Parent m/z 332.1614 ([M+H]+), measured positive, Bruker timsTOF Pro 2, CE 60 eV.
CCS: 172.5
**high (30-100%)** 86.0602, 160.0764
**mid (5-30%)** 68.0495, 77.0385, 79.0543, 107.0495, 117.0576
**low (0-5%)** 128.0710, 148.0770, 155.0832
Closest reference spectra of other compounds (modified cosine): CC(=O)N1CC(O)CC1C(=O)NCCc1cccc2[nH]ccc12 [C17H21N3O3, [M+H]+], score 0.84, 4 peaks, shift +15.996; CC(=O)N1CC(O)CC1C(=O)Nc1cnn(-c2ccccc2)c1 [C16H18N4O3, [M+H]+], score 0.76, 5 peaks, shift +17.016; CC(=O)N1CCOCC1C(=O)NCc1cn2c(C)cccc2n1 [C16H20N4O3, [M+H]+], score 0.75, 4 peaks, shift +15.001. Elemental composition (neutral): C17H21N3O4. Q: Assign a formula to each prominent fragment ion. 160.0764 C10H10NO+; 86.0602 C4H8NO+; 68.0495 C4H6N+. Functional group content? amide, alcohol, benzene ring, pyrrolidine. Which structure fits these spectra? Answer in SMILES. CC(=O)N1CC(O)CC1C(=O)NCCc1nc2c(C)cccc2o1.
